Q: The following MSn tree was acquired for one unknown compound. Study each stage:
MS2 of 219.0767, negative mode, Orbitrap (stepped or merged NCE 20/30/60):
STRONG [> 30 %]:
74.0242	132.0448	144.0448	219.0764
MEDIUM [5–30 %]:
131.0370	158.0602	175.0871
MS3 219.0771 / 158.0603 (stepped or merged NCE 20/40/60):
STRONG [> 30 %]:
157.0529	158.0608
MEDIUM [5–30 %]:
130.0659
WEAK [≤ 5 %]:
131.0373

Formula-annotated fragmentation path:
C11H11N2O3-, minus CH3NO2 gives C10H8NO-
Which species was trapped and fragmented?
[M-H]-
Best-fit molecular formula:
C11H12N2O3
Molecule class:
Tryptamines and derivatives
Biosynthetic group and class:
Amino acids and Peptides > Small peptides
Proposed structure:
NC(Cc1c[nH]c2ccc(O)cc12)C(=O)O
Which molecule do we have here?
5-hydroxy-L-tryptophan
